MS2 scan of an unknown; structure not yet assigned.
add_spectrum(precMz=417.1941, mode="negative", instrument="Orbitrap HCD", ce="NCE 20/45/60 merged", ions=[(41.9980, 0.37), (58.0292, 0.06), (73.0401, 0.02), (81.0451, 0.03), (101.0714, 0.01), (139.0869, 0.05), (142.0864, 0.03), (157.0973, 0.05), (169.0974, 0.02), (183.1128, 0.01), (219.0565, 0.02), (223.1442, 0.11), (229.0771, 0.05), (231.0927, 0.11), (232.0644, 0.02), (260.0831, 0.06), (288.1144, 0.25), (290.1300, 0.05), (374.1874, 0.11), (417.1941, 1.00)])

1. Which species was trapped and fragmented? [M-H]-
2. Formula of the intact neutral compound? C21H27FN4O4
3. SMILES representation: O=C(CN1CCC2(CC1)NC(=O)N(Cc1ccc(F)cc1)C2=O)NCC1CCCO1
